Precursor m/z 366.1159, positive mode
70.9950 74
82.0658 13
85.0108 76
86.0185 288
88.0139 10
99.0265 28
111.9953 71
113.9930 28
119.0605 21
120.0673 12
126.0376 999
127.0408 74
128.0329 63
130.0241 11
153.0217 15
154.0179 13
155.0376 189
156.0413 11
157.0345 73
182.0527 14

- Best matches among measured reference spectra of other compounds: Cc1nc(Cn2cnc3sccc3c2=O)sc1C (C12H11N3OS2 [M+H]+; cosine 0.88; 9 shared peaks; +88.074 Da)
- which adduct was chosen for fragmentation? [M+H]+
- Which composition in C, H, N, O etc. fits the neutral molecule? C16H20ClN5OS
- Main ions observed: 155.0376 C7H8ClN2+, 126.0376 C6H8NS+, 111.9953 C5H3ClN+
- Suggested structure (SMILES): Cc1nc(CNC(=O)N2CCN(c3ccc(Cl)cn3)CC2)sc1C
- Instrument: Bruker timsTOF Pro 2
- Which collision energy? 60 eV
- CCS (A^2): 182.9
